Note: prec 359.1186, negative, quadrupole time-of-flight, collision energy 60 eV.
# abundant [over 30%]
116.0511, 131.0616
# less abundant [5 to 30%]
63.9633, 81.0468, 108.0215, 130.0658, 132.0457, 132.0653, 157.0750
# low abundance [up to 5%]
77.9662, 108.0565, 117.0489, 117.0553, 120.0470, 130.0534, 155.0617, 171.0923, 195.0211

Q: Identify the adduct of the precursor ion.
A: [M-H]-
Q: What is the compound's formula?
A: C17H20N4O3S
Q: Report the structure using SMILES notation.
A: Cc1cccc(S(=O)(=O)NC2CCCOC2c2cnn(C)c2)c1C#N
